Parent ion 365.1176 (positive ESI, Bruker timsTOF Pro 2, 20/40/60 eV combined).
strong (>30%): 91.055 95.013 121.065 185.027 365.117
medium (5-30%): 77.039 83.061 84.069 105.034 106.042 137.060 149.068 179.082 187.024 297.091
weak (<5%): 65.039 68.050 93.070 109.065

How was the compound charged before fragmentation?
[M+H]+
What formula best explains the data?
C17H20N2O5S
Proposed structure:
COc1ccc(S(=O)(=O)N2CCN(C(=O)c3ccco3)CC2)cc1C
